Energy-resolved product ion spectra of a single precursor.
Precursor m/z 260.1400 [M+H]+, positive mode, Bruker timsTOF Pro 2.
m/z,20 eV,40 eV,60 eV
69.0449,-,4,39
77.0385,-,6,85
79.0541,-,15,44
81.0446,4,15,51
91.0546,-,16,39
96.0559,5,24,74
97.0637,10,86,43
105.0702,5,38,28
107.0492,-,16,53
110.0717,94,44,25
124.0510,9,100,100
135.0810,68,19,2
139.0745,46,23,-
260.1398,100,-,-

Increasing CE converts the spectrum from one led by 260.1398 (C14H18N3O2+) to one led by 124.0510 (C5H6N3O+).
{"fragments": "135.0810 C9H11O+; 124.0510 C5H6N3O+; 110.0717 C5H8N3+; 107.0492 C7H7O+; 105.0702 C8H9+; 96.0559 C4H6N3+; 91.0546 C7H7+; 81.0446 C4H5N2+", "formula": "C14H17N3O2", "smiles": "Cc1ccc(OCC(=O)Nc2c[nH]nc2C)cc1C", "name": "2-(3,4-dimethylphenoxy)-N-(3-methyl-1H-pyrazol-4-yl)acetamide"}
